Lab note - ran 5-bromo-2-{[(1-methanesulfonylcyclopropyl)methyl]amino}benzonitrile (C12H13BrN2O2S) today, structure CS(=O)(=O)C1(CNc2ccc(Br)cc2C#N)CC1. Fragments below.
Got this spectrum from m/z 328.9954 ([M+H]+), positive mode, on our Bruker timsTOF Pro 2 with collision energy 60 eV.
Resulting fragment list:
[
m=81.0013 h=1000 <CH5O2S+>
m=91.0429 h=238
m=117.0487 h=119
m=143.0599 h=182
m=153.0566 h=349 <C11H7N+>
m=169.0791 h=148
]
Ion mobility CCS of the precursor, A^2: 164.1
